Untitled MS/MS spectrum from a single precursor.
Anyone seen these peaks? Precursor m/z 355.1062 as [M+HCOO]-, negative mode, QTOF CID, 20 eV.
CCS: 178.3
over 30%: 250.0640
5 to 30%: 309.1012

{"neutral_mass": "310.1084", "precursor_ion": "C16H20ClN2O5-", "formula": "C15H19ClN2O3", "rdbe": "7", "groups": "amide; alcohol; benzene ring; piperidine; aryl chloride", "name": "2-[1-(3-chloro-2-methylbenzoyl)-3-hydroxypiperidin-3-yl]acetamide", "smiles": "c1(C)c(Cl)cccc1C(=O)N1CCCC(O)(CC(N)=O)C1"}
